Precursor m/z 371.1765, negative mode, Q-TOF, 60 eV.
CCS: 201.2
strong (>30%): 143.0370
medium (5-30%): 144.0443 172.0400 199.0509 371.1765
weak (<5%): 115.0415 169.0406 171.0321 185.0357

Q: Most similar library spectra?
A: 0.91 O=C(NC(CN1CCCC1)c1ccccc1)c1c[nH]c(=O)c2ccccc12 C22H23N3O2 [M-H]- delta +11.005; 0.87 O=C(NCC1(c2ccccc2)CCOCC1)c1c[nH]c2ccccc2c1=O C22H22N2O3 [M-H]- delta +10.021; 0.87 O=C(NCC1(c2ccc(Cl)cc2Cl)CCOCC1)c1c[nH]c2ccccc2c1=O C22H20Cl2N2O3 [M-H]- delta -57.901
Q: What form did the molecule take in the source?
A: [M-H]-
Q: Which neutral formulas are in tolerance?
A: C24H24N2O2 (0.0 ppm), C16H34ClFN2S2 (+0.5 ppm), C13H29FN4O5S (-1.3 ppm), C17H21FN8O (+4.1 ppm), C17H29FN4S2 (+5.4 ppm); 69 CHNOPSFCl formulas within 10 ppm
Q: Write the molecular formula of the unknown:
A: C24H24N2O2
Q: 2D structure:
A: O=C(c1c[nH]c(=O)c2ccccc12)N1CC(c2ccccc2)C2CCCCC21
